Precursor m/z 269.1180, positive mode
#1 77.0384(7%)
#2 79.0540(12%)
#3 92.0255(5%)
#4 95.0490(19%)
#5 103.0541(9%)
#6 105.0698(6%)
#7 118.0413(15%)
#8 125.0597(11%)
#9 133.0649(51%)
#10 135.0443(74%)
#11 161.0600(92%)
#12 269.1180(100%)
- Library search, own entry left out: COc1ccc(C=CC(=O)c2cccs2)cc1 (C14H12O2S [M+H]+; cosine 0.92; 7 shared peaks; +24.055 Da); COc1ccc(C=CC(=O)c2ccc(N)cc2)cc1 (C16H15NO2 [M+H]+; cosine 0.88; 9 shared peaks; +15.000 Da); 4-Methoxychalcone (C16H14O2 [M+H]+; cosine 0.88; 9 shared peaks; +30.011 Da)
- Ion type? [M+H]+
- Formulas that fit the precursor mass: C10H16N6OS (+0.3 ppm), C14H17FO4 (-1.4 ppm), C17H16O3 (+2.9 ppm), C15H18F2S (+3.7 ppm), C7H14F2N6O3 (+4.4 ppm); 11 CHNOPSFCl formulas within 5 ppm
- What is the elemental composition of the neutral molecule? C17H16O3
- Compound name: 4,4'-Dimethoxychalcone
- Annotated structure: COc1ccc(C=CC(=O)c2ccc(OC)cc2)cc1
- Instrument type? Orbitrap ID-X
- Collision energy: NCE 20/30/60 merged
